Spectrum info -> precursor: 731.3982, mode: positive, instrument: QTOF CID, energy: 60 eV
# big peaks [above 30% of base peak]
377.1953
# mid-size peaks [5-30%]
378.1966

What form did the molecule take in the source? [2M+Na]+
Exact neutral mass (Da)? 354.2056
Molecular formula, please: C20H26N4O2
What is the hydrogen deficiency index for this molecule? 10
